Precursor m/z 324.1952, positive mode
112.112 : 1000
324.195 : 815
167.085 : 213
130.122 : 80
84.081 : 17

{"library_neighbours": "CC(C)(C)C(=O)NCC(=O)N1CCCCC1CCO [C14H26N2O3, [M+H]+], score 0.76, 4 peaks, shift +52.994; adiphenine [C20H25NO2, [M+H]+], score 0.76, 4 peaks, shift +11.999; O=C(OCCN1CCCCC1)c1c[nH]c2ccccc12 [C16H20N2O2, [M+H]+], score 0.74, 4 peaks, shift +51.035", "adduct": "[M+H]+", "candidate_formulas": "C21H25NO2 (-1.9 ppm), C16H25F4NO (+2.2 ppm), C14H30FN3S2 (+4.3 ppm), C15H30ClNO4 (+4.9 ppm); 13 CHNOPSFCl formulas within 5 ppm", "formula": "C21H25NO2", "fragments": "167.085 C13H11+; 130.122 C7H16NO+; 112.112 C7H14N+", "class": "Benzenoids > Benzene and substituted derivatives > Diphenylmethanes", "name": "piperidolate", "smiles": "C1C(OC(=O)C(c2ccccc2)c2ccccc2)CCCN1CC", "instrument": "Orbitrap ID-X", "collision_energy": "20% (normalized)"}
